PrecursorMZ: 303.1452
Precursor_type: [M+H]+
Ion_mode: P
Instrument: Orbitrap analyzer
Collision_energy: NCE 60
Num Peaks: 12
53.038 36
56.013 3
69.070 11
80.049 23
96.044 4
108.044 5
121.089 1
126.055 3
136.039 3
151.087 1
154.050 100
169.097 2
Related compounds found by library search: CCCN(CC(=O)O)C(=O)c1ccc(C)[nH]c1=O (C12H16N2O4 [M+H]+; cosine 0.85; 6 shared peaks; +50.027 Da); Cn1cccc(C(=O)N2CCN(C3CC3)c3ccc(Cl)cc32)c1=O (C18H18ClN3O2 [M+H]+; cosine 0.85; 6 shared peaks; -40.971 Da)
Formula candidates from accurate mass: C15H18N4O3 (+0.1 ppm), C14H26Cl2F2 (-0.1 ppm), C8H24ClN6O2P (-2.5 ppm), C12H19FN4O4 (-3.7 ppm); 16 CHNOPSFCl formulas within 5 ppm
Deduce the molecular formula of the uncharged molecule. C15H18N4O3
What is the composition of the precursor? C15H19N4O3+
Assign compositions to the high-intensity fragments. 108.044 C6H6NO+; 96.044 C5H6NO+; 80.049 C5H6N+; 69.070 C5H9+; 53.038 C4H5+
Molecular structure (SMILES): O=C(NCc1noc(C2CCCC2)n1)c1coc(C2CC2)n1
